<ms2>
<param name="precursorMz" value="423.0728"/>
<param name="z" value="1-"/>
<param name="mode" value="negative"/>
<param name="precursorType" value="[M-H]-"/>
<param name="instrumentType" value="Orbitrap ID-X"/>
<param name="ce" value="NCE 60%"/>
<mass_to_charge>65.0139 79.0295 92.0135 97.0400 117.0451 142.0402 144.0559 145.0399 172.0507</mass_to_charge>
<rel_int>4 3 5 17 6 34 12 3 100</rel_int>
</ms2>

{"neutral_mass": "424.0817", "formula": "C18H15F3N4O3S", "fragments": "172.0507 C9H6N3O-, 144.0559 C8H6N3-, 142.0402 C8H4N3-, 117.0451 C7H5N2-", "smiles": "O=S(=O)(NCCn1ccn2nc(-c3ccco3)cc12)c1ccc(C(F)(F)F)cc1"}
